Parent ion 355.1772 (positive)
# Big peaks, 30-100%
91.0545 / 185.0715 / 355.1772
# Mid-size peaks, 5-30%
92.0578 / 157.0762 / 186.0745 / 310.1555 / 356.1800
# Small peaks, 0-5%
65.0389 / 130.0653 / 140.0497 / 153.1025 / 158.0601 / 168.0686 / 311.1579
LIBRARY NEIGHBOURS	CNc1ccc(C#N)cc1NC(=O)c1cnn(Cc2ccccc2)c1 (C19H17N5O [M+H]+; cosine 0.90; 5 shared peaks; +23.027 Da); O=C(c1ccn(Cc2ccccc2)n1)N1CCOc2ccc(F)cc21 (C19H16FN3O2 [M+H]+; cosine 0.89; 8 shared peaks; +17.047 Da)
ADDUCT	[M+H]+
FORMULA	C19H22N4O3
NEUTRAL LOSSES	CH3NO (formamide (or NH3 + CO)) to 310.1555
DIAGNOSTIC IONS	91.0545 = benzyl/tropylium
GROUPS	amide, benzene ring, pyrrolidine, pyrazole
SMILES	C1CC2(C(N)=O)CN(C(=O)c3ccn(Cc4ccccc4)n3)CC2CO1
INSTRUMENT	Bruker timsTOF Pro 2
COLLISION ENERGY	stepped 20/40/60 eV
CCS	187.8
